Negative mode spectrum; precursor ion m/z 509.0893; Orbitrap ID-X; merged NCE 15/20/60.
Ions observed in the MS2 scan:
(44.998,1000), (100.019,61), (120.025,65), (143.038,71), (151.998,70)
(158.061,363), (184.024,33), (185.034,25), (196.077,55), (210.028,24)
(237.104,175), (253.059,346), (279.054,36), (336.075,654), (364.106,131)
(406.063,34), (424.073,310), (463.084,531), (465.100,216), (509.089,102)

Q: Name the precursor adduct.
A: [M+HCOO]-
Q: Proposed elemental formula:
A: C21H16F4N4O2S
Q: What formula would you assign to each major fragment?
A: 465.100 C21H17F4N4O2S-; 463.084 C21H15F4N4O2S-; 158.061 C10H8NO-; 151.998 C7H3FNS-; 120.025 C7H3FN-; 100.019 C7H2N-
Q: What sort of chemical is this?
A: Azolidines / Imidazolidines
Q: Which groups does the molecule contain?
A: amide; lactam; aniline nitrogen; nitrile; benzene ring; trifluoromethyl; aryl fluoride
Q: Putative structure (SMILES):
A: CNC(=O)c1ccc(N2C(=S)N(c3ccc(C#N)c(C(F)(F)F)c3)C(=O)C2(C)C)cc1F
Q: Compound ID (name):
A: Enzalutamide
